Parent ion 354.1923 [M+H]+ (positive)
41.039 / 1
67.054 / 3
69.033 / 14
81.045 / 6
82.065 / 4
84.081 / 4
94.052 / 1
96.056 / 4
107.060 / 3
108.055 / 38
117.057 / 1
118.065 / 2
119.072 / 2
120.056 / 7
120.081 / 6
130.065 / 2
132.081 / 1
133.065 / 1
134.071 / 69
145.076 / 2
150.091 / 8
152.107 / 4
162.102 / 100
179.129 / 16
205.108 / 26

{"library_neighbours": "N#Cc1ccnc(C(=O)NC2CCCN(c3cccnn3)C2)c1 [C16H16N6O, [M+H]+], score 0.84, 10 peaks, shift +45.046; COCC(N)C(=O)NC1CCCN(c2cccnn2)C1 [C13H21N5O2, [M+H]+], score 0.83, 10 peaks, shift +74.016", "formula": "C19H23N5O2", "smiles": "O=C(NC1CCCN(c2cccnn2)C1)C1CCOC1c1cccnc1", "instrument": "Orbitrap ID-X", "collision_energy": "NCE 60%"}
